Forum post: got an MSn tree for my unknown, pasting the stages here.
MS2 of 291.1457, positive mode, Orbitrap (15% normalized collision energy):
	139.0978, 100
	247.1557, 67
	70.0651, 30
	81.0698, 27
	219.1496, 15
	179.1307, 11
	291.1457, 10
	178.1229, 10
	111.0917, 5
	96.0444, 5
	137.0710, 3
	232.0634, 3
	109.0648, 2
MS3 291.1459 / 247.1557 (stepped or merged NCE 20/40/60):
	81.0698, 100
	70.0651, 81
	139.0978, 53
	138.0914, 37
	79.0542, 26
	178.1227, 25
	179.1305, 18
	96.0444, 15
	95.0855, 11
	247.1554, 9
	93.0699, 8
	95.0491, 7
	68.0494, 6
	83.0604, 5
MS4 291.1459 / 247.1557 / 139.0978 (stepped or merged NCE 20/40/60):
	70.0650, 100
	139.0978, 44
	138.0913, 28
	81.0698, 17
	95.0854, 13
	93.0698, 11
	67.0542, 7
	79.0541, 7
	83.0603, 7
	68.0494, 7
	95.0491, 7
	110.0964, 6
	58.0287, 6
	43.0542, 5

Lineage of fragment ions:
C14H19N4O3+, minus CO2 gives C13H19N4O+, minus C7H8O gives C6H11N4+
Note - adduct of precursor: [M+H]+
Formula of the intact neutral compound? C14H18N4O3
Structure, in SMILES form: c1(C(=O)O)cn(C2CCN(C(=O)C3CC=CCC3)C2)nn1
State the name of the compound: 1-[1-(cyclohex-3-ene-1-carbonyl)pyrrolidin-3-yl]-1H-1,2,3-triazole-4-carboxylic acid
